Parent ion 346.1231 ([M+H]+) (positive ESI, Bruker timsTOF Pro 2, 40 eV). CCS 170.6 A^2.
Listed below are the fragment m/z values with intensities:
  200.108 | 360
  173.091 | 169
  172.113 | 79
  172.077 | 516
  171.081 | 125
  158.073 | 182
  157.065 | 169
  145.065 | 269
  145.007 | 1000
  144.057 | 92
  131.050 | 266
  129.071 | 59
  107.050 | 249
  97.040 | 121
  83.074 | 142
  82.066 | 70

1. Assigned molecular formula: C17H19N3O3S
2. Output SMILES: C1CCN(S(=O)(=O)c2cnn(C)c2)CC12C=Cc1ccccc1O2
3. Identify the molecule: 1'-[(1-methyl-1H-pyrazol-4-yl)sulfonyl]spiro[chromene-2,3'-piperidine]
